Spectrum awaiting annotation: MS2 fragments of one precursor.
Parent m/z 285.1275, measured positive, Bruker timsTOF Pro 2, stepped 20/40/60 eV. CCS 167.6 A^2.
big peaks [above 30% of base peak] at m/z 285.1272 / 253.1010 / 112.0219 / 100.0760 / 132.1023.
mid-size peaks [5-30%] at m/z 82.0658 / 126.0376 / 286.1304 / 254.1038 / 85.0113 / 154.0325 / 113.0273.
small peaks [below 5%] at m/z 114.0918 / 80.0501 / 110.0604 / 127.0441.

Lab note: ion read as [M+H]+, so M = 285.1275 - 1.0073 = 284.1202 Da.
Against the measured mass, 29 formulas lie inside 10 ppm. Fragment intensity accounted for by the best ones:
C11H14F2N6O +1.8 ppm, 52%
C13H20N2O3S +2.7 ppm, 88%
C9H19F2N4O2P -4.0 ppm, 35%
C8H21ClN6OS +5.7 ppm, 49%
C7H21N6O2PS +6.3 ppm, 56%
Of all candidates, C13H20N2O3S explains the product ions best (+2.7 ppm, RDBE 5).
Working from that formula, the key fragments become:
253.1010 C12H17N2O2S+, loss of methanol (CH4O)
154.0325 C7H8NOS+, loss of C6H13NO2
132.1023 C6H14NO2+, loss of C7H7NOS
126.0376 C6H8NS+, loss of C7H13NO3
112.0219 C5H6NS+, loss of C8H15NO3
100.0760 C5H10NO+, loss of C8H11NO2S
82.0658 C5H8N+, loss of C8H13NO3S
The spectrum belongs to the C13H20N2O3S compound COCC1CC(O)CN1C(=O)CCc1scnc1C.
